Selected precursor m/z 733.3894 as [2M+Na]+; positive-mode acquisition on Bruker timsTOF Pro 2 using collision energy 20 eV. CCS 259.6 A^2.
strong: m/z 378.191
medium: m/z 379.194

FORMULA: C19H25N5O2
PRECURSOR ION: C38H50N10NaO4+
FRAGMENTS: 378.191 C19H25N5NaO2+
